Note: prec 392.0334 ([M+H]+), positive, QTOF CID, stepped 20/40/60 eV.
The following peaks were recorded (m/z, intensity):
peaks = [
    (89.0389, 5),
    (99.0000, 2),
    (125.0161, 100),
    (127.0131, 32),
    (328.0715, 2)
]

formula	C16H13ClF3NO3S
fragments	89.0389 C7H5+
name	2-[(4-chlorophenyl)methanesulfonyl]-N-[3-(trifluoromethyl)phenyl]acetamide
smiles	O=C(CS(=O)(=O)Cc1ccc(Cl)cc1)Nc1cccc(C(F)(F)F)c1
